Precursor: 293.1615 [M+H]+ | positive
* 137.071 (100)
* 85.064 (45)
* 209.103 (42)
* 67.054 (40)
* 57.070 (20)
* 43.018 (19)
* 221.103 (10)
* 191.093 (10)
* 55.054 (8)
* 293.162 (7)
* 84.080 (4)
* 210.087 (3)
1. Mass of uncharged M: 292.1535
2. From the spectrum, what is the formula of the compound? C14H20N4O3
3. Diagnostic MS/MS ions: 57.070 = butyl cation
4. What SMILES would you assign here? c1(C(=O)NCC2CCCO2)cc(N2CCOCC2)ncn1
5. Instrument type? Orbitrap ID-X
6. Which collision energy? NCE 45%
